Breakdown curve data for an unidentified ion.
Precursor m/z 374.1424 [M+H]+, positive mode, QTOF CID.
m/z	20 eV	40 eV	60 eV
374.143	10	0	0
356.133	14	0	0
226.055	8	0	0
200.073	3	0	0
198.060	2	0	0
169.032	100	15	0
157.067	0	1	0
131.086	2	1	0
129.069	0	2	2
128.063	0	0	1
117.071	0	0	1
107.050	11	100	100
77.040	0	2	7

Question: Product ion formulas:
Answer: 356.133 C20H22NO3S+, 169.032 C8H9O2S+
Question: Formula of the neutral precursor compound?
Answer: C20H23NO4S
Question: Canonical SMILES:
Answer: N(C)(Cc1ccc(S(C)(=O)=O)cc1)C(=O)C1(O)CCc2ccccc2C1
